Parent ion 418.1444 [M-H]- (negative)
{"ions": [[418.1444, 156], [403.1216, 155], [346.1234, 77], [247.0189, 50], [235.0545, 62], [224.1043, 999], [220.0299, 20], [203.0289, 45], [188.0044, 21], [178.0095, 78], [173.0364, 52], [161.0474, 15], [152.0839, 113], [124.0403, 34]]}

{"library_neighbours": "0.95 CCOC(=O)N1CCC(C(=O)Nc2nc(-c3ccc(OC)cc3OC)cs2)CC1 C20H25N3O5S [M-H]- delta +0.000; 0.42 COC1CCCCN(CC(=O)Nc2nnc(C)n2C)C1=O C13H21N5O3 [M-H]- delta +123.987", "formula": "C20H25N3O5S", "smiles": "c1(OC)ccc(-c2csc(NC(=O)C3CCCN(C(=O)OCC)C3)n2)c(OC)c1", "instrument": "Bruker timsTOF Pro 2", "collision_energy": "40 eV", "ccs": "212.8"}
